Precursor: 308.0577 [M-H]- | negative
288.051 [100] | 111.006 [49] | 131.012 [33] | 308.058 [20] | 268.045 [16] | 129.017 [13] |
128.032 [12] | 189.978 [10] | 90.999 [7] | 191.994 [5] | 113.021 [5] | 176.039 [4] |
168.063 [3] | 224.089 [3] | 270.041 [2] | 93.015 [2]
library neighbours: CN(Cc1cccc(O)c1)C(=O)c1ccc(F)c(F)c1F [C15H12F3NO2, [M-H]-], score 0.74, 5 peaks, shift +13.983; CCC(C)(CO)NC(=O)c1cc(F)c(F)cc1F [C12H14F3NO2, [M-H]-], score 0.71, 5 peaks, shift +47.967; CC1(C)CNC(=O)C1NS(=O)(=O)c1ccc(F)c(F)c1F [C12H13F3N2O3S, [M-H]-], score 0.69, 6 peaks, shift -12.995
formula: C12H14F3NO3S
fragments: 288.051 C12H12F2NO3S-; 268.045 C12H11FNO3S-; 189.978 C6H2F2NO2S-; 131.012 C6H2F3-; 111.006 C6HF2-
neutral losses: FH (hydrogen fluoride) to 288.051
smiles: Fc1cc(F)c(S(=O)(=O)NCC2CCCC2O)c(F)c1
name: 2,4,6-trifluoro-N-{[(1R,2S)-2-hydroxycyclopentyl]methyl}benzene-1-sulfonamide
instrument: Bruker timsTOF Pro 2
collision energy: stepped 20/40/60 eV
ccs: 162.6
